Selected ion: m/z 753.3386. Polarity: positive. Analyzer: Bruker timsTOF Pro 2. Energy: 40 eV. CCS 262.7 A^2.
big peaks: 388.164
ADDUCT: [2M+Na]+
NEUTRAL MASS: 365.1739
FORMULA: C21H23N3O3
